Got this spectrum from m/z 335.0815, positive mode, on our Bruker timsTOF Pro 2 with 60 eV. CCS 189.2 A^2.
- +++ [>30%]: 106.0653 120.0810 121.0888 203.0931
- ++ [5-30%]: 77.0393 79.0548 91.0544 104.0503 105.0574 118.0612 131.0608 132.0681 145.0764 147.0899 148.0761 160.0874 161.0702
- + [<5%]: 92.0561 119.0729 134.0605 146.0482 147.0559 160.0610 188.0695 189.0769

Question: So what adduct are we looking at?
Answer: [M+H]+
Question: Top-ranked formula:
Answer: C14H14N4O4S
Question: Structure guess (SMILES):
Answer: CN(C)c1cccc(-c2nnc(NS(=O)(=O)c3ccoc3)o2)c1
